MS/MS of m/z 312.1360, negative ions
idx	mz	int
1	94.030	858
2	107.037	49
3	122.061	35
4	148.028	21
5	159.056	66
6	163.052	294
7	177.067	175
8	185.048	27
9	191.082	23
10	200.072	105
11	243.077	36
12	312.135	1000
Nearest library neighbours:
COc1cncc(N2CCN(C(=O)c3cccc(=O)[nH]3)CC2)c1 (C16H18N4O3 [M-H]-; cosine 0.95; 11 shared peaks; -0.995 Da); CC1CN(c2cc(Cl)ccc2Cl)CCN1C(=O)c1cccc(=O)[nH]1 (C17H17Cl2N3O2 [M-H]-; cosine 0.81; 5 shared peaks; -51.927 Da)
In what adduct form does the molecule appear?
[M-H]-
Mass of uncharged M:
313.1426
Provide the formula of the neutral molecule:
C17H19N3O3
Fragment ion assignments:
200.072 C12H10NO2-; 177.067 C9H9N2O2-; 163.052 C8H7N2O2-; 159.056 C9H7N2O-; 122.061 C7H8NO-; 107.037 C6H5NO-; 94.030 C5H4NO-
Present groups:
amide; methoxy; aniline nitrogen; benzene ring; pyridine; piperazine
Report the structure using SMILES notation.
COc1cccc(N2CCN(C(=O)c3cccc(=O)[nH]3)CC2)c1
Which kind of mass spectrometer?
Bruker timsTOF Pro 2
Which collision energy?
stepped 20/40/60 eV
CCS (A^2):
181.1
